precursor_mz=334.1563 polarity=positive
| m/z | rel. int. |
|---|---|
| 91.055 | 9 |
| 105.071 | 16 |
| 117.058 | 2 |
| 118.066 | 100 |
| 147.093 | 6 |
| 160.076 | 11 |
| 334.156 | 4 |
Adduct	[M+H]+
Formula	C20H19N3O2
Fragments	160.076 C10H10NO+; 118.066 C8H8N+; 105.071 C8H9+
Diagnostic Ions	91.055 = benzyl/tropylium
Smiles	CC(=O)N1c2ccccc2CC1c1nc(Cc2ccccc2C)no1
Instrument	Bruker timsTOF Pro 2
Collision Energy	stepped 20/40/60 eV
Ccs	176.2
